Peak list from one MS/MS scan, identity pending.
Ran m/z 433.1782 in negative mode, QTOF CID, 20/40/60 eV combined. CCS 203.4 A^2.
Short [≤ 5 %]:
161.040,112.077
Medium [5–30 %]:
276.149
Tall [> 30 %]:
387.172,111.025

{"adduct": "[M+HCOO]-", "neutral_mass": "388.1798", "precursor_ion": "C22H26FN2O6-", "fragments": "387.172 C21H24FN2O4-, 111.025 C6H4FO-", "neutral_losses": "CH2O2 (formic acid from the adduct) to 387.172", "formula": "C21H25FN2O4", "rdbe": "10", "groups": "amide, benzene ring, piperidine, furan, aryl fluoride", "smiles": "c1cc(COc2ccc(F)cc2)oc1C(=O)N1CCC(NC(=O)C(C)C)CC1"}
